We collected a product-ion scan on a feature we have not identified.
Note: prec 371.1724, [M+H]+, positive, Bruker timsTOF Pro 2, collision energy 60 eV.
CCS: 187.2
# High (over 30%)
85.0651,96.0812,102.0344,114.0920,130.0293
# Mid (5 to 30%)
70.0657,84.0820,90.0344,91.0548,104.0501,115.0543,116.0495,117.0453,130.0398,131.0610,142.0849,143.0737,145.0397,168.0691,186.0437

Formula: C19H22N4O4
Smiles: C=CCNC(=O)c1cccc(-c2noc(CN3CCCCC(O)C3=O)n2)c1
Name: 3-{5-[(3-hydroxy-2-oxoazepan-1-yl)methyl]-1,2,4-oxadiazol-3-yl}-N-(prop-2-en-1-yl)benzamide
